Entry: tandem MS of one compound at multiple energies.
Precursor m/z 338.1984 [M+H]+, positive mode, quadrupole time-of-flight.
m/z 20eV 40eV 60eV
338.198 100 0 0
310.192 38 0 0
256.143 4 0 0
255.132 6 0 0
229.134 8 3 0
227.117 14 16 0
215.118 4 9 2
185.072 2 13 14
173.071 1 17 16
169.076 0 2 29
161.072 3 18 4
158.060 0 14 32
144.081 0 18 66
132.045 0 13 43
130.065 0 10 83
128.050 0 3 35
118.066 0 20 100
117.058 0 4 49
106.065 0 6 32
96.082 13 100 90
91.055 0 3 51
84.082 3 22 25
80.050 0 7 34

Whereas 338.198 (C19H24N5O+) is the most intense fragment under gentle conditions, 118.066 (C8H8N+) prevails under harsh ones.
FORMULA	C19H23N5O
SMILES	O=C(c1cn(CC2CC2)nn1)N1CC2CCCN2Cc2ccccc21
